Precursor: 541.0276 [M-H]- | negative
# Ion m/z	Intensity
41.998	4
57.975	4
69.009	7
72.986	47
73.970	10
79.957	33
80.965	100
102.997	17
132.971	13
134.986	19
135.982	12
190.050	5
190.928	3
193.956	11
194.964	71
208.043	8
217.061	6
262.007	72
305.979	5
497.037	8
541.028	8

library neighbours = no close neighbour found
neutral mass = 542.0348
formula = C18H18N6O8S3
fragments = 497.037 C17H17N6O6S3-, 208.043 C10H10NO2S-, 80.965 HO3S-, 79.957 O3S-, 57.975 CNS-
neutral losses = CO2 (carbon dioxide) to 497.037
class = Beta lactams
smiles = O=C(O)C1=C(CSc2nnnn2CS(=O)(=O)O)CSC2C(NC(=O)C(O)c3ccccc3)C(=O)N12
name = Cefonicid
instrument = Orbitrap ID-X
collision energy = merged NCE 20/30/60
